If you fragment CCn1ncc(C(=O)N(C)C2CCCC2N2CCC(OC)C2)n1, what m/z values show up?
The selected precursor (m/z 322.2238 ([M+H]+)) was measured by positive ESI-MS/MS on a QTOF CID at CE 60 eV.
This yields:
abundant [30-100%]: 124.0514 / 96.0200 | less abundant [5-30%]: 69.0087 / 67.0546 | low abundance [0-5%]: 155.0940 / 137.0830
